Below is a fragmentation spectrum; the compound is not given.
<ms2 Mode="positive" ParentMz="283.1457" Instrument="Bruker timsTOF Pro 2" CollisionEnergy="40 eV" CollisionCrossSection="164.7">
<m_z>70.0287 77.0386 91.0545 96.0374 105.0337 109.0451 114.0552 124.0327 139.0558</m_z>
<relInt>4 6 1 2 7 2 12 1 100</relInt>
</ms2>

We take [M+H]+, so the intact neutral weighs 283.1457 - 1.0073 = 282.1384 Da.
Candidate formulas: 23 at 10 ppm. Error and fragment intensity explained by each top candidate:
C14H19FN2O3 +1.6 ppm, 100%
C10H18N8S +3.2 ppm, 88%
C17H18N2O2 +5.7 ppm, 97%
C7H16F2N8O2 +7.1 ppm, 87%
Checked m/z 109.0451 again - fits C7H6F+ under C14H19FN2O3, nothing fits under C17H18N2O2.
Since C14H19FN2O3 explains more fragment intensity than any rival, it was chosen (+1.6 ppm, RDBE 6).
Assign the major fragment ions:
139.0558 C8H8FO+, loss of C6H12N2O2
114.0552 C5H8NO2+, loss of C9H12FNO
105.0337 C7H5O+, loss of C7H15FN2O2
77.0386 C6H5+, loss of C8H15FN2O3; phenyl
70.0287 C3H4NO+, loss of C11H16FNO2
The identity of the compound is COc1ccc(CN(C)C(=O)N2CCOCC2)cc1F, formula C14H19FN2O3.
